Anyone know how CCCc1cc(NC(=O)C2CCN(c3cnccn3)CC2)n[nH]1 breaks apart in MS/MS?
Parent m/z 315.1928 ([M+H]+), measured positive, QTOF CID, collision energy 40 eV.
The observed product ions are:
Tall, 30-100%: m/z 108.0559 [C5H6N3+] 162.1029 [C9H12N3+]
Medium, 5-30%: m/z 126.1030 [C6H12N3+] 134.0718 [C7H8N3+] 172.0873 [C10H10N3+] 190.0978 [C10H12N3O+] 202.1345 [C12H16N3+]
Short, 0-5%: m/z 79.0297 [C4H3N2+] 93.0574 [C6H7N+] 95.0496 [C6H7O+] 96.0561 [C4H6N3+] 146.0726 [C8H8N3+] 160.0881 [C9H10N3+]
CCS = 179.9
